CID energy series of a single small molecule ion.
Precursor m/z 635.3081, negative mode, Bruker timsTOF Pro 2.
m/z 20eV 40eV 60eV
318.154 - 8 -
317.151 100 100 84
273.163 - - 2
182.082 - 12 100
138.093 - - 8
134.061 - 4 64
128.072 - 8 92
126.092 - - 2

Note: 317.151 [C17H21N2O4-] is the top peak at low CE, replaced by 182.082 [C9H12NO3-] once the energy is high.
- Ion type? [2M-H]-
- Which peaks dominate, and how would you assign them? 317.151 C17H21N2O4-; 182.082 C9H12NO3-; 134.061 C8H8NO-; 128.072 C6H10NO2-
- Candidate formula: C17H22N2O4
- Structure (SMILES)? Cc1ccccc1C(=O)NCCC(=O)N1CCC(C(=O)O)CC1
- Name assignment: 1-{3-[(2-methylphenyl)formamido]propanoyl}piperidine-4-carboxylic acid
